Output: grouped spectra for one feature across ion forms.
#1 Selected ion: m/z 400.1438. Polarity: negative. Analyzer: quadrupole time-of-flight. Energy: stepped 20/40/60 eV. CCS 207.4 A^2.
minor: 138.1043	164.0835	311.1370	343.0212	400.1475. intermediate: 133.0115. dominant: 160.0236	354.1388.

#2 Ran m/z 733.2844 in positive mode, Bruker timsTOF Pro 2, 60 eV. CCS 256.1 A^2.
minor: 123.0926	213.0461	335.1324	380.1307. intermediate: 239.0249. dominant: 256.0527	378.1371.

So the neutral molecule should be 355.1456 from 400.1438 as [M+HCOO]-; 355.1476 from 733.2844 as [2M+Na]+.
Give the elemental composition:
C18H21N5OS
Identify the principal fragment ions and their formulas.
from the [2M+Na]+ precursor, 378.1371 C18H21N5NaOS+; 256.0527 C11H11N3NaOS+; 239.0249 C11H8N2NaOS+; 213.0461 C10H10N2NaS+
Structure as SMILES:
Cc1c(C(C)NC(=O)NCc2nc(-c3ccccc3)cs2)cnn1C
